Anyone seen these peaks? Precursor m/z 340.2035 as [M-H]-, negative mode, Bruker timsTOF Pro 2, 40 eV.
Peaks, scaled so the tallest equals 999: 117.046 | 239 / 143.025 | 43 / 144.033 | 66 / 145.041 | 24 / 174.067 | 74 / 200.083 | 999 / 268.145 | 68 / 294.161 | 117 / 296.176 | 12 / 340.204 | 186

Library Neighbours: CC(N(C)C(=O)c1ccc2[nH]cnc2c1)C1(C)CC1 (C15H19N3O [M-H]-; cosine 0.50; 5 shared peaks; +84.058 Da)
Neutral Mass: 341.2103
Formula: C20H27N3O2
Groups: amide, pyridine
Smiles: c12ncccc1[nH]cc2C(=O)N(C)C1CC(OCC)C12CCCCC2
